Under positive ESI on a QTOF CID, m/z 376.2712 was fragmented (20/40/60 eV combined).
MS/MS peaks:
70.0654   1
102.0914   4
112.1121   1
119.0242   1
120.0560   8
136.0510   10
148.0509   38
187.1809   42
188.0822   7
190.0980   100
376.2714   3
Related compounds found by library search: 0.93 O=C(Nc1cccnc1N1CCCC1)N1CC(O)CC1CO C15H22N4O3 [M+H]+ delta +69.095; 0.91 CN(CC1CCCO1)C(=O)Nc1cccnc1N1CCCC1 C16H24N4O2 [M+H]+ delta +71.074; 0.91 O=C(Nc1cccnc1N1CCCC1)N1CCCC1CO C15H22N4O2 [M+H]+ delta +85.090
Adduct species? [M+H]+
Elemental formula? C20H33N5O2
Q: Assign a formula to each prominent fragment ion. 190.0980 C10H12N3O+; 187.1809 C10H23N2O+; 148.0509 C7H6N3O+; 136.0510 C6H6N3O+; 120.0560 C6H6N3+
Precursor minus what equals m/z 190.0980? C10H22N2O
Q: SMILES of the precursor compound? CCCC1CN(C(=O)Nc2cccnc2N2CCCC2)CCN1CCOC
